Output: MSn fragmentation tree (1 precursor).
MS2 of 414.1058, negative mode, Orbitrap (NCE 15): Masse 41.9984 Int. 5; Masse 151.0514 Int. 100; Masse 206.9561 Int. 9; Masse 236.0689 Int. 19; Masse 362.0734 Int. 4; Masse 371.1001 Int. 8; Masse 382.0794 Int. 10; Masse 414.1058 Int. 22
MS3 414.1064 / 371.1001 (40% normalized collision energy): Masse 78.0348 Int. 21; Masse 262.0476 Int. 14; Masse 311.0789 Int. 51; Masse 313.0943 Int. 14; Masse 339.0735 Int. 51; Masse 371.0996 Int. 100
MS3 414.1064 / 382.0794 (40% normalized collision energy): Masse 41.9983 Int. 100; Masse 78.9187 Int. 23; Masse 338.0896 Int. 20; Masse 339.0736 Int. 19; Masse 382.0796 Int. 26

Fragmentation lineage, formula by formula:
C21H15F3N3O3-, minus CHNO gives C20H14F3N2O2-
C21H15F3N3O3-, minus CH4O gives C20H11F3N3O2-
adduct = [M-H]-
formula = C21H16F3N3O3
name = S1P1 Agonist III
smiles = COc1ccncc1C(=O)NC(=O)Nc1ccc(-c2ccccc2)c(C(F)(F)F)c1
